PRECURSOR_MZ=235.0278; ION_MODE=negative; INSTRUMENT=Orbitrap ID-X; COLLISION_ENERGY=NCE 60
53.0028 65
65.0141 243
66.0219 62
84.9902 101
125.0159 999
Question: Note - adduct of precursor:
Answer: [M-H]-
Question: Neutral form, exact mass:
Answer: 236.0353
Question: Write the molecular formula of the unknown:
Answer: C11H9ClN2O2
Question: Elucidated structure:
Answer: O=C(O)c1cnn(Cc2ccc(Cl)cc2)c1
